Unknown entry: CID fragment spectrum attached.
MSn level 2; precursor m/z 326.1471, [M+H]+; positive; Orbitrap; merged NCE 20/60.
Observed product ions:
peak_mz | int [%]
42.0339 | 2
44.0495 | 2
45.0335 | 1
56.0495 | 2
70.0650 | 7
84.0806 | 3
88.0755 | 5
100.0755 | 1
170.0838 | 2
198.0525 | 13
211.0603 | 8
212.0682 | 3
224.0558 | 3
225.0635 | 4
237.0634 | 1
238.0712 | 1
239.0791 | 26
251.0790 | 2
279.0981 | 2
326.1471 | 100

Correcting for [M+H]+, the parent compound comes out at 326.1471 - 1.0073 = 325.1398 Da.
formula_candidates=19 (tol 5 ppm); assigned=C16H18F3N3O; error=-1.1 ppm; rdbe=8
Product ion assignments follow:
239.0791 C12H10F3N2+, loss of C4H9NO
225.0635 C11H8F3N2+, loss of C5H11NO
224.0558 C11H7F3N2+, loss of C5H12NO
198.0525 C10H7F3N+, loss of C6H12N2O
88.0755 C4H10NO+, loss of C12H9F3N2
84.0806 C5H10N+, loss of C11H9F3N2O
70.0650 C4H8N+, loss of C12H11F3N2O
ID: OCCN1CCN(c2ccnc3cc(C(F)(F)F)ccc23)CC1  FORMULA: C16H18F3N3O
